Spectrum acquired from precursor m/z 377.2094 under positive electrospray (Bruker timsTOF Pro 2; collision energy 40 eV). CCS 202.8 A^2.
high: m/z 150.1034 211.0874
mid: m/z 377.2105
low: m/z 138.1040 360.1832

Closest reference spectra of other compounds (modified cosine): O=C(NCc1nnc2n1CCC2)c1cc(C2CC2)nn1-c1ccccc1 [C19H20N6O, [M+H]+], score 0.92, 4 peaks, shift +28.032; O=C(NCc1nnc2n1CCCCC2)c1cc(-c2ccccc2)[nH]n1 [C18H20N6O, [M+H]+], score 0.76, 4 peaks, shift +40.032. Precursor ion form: [M+H]+. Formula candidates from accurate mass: C20H29ClN4O (-2.3 ppm), C21H24N6O (+2.6 ppm), C15H26F2N6O3 (-3.5 ppm), C20H34ClFOS (+4.9 ppm); 57 CHNOPSFCl formulas within 10 ppm. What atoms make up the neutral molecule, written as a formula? C21H24N6O. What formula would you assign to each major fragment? 360.1832 C21H22N5O+, 211.0874 C13H11N2O+, 150.1034 C8H12N3+, 138.1040 C7H12N3+. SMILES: c1c(C2CC2)nn(-c2ccccc2)c1C(=O)NCc1nnc2n1CCCCC2. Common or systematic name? 3-cyclopropyl-1-phenyl-N-({5H,6H,7H,8H,9H-[1,2,4]triazolo[4,3-a]azepin-3-yl}methyl)-1H-pyrazole-5-carboxamide.
